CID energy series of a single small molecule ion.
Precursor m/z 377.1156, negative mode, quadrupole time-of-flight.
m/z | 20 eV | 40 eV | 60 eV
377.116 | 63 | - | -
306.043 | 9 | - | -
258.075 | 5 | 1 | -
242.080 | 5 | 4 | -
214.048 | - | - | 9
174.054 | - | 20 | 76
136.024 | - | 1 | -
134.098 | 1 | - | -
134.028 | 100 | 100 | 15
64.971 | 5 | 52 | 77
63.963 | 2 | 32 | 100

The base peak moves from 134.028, C4H8NO2S-, at the lowest energy to 63.963, O2S-, at the highest.
1. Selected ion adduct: [M-H]-
2. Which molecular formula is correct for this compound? C16H21F3N2O3S
3. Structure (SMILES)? Cc1cc(NC(=O)CCCS(=O)(=O)N2CCCC2)cc(C(F)(F)F)c1
4. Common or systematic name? N-[3-methyl-5-(trifluoromethyl)phenyl]-4-(pyrrolidine-1-sulfonyl)butanamide
